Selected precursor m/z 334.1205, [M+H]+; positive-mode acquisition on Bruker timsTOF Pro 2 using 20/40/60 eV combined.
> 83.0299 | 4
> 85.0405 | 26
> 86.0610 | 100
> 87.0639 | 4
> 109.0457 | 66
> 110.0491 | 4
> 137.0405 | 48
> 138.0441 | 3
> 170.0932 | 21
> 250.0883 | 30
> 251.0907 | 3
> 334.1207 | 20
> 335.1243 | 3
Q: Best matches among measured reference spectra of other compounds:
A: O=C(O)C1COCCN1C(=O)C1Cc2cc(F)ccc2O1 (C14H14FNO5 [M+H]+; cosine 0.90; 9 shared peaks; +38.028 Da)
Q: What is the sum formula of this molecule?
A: C16H16FN3O4
Q: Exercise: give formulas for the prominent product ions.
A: 137.0405 C8H6FO+; 109.0457 C7H6F+; 86.0610 C4H8NO+
Q: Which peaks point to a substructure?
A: 109.0457 = fluorobenzyl
Q: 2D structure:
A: Cc1nnc(C2COCCN2C(=O)C2Cc3cc(F)ccc3O2)o1
Q: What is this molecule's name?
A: 4-(5-fluoro-2,3-dihydro-1-benzofuran-2-carbonyl)-3-(5-methyl-1,3,4-oxadiazol-2-yl)morpholine
